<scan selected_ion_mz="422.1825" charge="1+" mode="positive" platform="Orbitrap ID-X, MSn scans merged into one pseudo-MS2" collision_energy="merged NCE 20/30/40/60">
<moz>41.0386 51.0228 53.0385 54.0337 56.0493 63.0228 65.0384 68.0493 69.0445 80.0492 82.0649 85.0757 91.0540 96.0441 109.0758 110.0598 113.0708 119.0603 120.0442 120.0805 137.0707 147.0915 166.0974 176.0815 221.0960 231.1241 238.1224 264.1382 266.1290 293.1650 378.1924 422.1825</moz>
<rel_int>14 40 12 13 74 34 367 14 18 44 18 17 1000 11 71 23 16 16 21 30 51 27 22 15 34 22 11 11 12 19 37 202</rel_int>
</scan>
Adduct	[M+H]+
Neutral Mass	421.1750
Candidate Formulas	C22H23N5O4 (+0.5 ppm), C21H27NO8 (+3.7 ppm), C14H28Cl2F3N7 (+4.0 ppm); 67 CHNOPSFCl formulas within 5 ppm
Formula	C22H23N5O4
Rdbe	14
Smiles	O=C(NCC(=O)N1CC(n2cc(COc3ccccc3)nn2)C1)OCc1ccccc1
